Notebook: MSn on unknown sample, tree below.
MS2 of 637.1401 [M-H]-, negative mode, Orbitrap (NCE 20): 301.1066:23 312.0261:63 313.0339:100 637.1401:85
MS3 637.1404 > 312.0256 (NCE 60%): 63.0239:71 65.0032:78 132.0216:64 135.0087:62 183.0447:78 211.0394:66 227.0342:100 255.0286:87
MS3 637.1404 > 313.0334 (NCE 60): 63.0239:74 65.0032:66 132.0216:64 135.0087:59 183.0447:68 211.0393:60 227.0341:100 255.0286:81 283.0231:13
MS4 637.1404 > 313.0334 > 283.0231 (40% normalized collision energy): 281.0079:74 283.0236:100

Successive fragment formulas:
C28H29O17- -(C12H21O10)-> C16H8O7-
C28H29O17- -(C12H20O10)-> C16H9O7- -(CH2O)-> C15H7O6-
1. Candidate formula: C28H30O17
2. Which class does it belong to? Phenylpropanoids and polyketides > Flavonoids > Flavonoid glycosides
3. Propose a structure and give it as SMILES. O=c1c(OC2OC(CO)C(O)C(O)C2OC2OC(CO)C(O)C(O)C2O)c(-c2ccc(O)cc2)oc2cc3c(c(O)c12)OCO3
